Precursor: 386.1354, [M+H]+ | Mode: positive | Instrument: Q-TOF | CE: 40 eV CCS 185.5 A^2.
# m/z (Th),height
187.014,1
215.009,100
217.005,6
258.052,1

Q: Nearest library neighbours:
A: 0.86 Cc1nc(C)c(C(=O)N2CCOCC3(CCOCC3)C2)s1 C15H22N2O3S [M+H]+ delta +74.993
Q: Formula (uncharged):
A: C17H21F2N3O3S
Q: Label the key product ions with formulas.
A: 215.009 C8H5F2N2OS+
Q: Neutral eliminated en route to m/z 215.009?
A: C9H17NO2
Q: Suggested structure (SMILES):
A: Cn1nc(C(F)F)c2cc(C(=O)N3CCOCC4(CCOCC4)C3)sc21
